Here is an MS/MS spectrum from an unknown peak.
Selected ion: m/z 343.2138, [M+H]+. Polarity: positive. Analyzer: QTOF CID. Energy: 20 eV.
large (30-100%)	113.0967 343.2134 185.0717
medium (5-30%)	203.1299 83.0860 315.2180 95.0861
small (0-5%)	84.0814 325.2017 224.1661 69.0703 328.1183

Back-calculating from [M+H]+, 343.2138 - 1.0073 yields a neutral mass of 342.2065 Da.
Against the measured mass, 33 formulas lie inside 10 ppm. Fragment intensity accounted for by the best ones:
C10H28FN8O2P +2.4 ppm, 99%
C9H27FN10OS -2.6 ppm, 99%
C19H26N4O2 +2.8 ppm, 99%
Tied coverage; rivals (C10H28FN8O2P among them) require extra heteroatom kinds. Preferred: C19H26N4O2, +2.8 ppm, RDBE 9.
Subformula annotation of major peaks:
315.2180 C18H27N4O+, loss of carbon monoxide (CO)
203.1299 C11H15N4+, loss of C8H12O2
185.0717 C11H9N2O+, loss of C8H18N2O
113.0967 C7H13O+, loss of C12H14N4O
83.0860 C6H11+, loss of C13H16N4O2
Conclusion: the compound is CC(C)C1CCOC1C(=O)N1CCC(Nc2ccc(C#N)cn2)CC1, formula C19H26N4O2.
